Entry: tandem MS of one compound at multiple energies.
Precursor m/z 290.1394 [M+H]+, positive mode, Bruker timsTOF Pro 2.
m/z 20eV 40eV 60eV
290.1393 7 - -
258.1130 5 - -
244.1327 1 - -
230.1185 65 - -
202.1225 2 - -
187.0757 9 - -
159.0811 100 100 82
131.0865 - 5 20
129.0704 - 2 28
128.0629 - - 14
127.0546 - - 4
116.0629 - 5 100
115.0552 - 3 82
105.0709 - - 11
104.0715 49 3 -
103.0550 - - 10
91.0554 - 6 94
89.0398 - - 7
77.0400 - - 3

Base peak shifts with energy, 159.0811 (C11H11O+) first, then 116.0629 (C9H8+) at the top of the ramp.
FORMULA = C16H19NO4
SMILES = COC(=O)C(C)NC(=O)Cc1coc2cc(C)c(C)cc12
